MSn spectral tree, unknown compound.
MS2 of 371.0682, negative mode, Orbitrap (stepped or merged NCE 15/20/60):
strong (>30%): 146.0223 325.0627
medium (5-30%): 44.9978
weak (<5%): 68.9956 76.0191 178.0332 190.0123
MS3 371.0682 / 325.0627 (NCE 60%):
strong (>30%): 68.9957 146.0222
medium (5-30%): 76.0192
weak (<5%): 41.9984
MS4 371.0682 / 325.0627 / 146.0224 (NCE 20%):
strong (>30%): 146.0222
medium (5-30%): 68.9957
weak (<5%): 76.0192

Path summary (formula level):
C16H14F3N2O3S-, minus CH2O2 gives C15H12F3N2OS-, minus C9H9NOS gives C6H3F3N-
1. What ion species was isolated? [M+HCOO]-
2. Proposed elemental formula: C15H13F3N2OS
3. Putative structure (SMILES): O=C(NCC1(c2ccsc2)CC1)c1ccc(C(F)(F)F)nc1
